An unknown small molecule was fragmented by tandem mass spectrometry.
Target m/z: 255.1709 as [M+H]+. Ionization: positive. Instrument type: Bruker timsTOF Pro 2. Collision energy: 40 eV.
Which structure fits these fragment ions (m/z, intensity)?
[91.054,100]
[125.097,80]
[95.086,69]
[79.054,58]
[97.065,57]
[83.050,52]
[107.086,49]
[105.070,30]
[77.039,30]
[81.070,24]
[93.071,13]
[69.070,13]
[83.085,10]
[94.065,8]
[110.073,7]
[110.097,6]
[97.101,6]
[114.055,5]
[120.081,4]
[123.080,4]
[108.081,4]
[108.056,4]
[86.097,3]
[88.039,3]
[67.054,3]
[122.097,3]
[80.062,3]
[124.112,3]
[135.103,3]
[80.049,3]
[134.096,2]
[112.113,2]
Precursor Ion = C13H23N2O3+
Fragments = 125.097 C8H13O+; 97.065 C6H9O+; 95.086 C7H11+; 91.054 C7H7+; 79.054 C6H7+
Formula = C13H22N2O3
Groups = methoxy; secondary amine; carbamate
Smiles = COC(=O)N1CC(NC2C3CCOC3C2(C)C)C1
